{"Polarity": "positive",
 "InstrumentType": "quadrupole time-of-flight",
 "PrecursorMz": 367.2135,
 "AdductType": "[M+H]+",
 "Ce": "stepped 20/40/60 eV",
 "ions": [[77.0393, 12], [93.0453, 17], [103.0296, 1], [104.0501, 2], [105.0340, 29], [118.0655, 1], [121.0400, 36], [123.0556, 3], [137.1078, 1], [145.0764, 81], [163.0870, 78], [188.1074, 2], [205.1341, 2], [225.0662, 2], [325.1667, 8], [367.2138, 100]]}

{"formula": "C21H26N4O2", "smiles": "CC(C)Nc1ncccc1C(=O)NC1CCN(C(=O)c2ccccc2)CC1"}
